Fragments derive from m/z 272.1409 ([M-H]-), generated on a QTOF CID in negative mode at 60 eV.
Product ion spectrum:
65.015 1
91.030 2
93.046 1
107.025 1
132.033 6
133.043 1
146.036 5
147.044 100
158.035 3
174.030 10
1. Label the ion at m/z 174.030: C8H4N3O2-
2. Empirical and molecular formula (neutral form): C15H19N3O2
3. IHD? 8
4. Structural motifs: amide; benzene ring; imidazole
5. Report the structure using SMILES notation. O=C(CC1CCCCC1)Nc1ccc2[nH]c(=O)[nH]c2c1
